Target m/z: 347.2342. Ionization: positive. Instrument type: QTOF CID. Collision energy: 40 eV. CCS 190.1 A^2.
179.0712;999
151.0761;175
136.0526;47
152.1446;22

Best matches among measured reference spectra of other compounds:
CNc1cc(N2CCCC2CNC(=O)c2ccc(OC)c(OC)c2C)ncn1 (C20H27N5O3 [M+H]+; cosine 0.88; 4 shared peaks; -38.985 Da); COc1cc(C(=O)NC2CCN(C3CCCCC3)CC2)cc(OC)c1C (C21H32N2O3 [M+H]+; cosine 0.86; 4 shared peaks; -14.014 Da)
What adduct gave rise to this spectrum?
[M+H]+
Which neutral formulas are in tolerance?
C13H30N8OS (+1.7 ppm), C18H27FN6 (-3.5 ppm), C20H30N2O3 (+3.7 ppm), C15H30F4N2O2 (+7.5 ppm), C20H33ClF2 (+8.8 ppm); 19 CHNOPSFCl formulas within 10 ppm
Assigned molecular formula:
C20H30N2O3
Main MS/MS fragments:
179.0712 C10H11O3+; 151.0761 C9H11O2+; 136.0526 C8H8O2+
Elucidated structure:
COc1cc(C)c(C(=O)NC2CCN(C3CCCC3)CC2)cc1OC
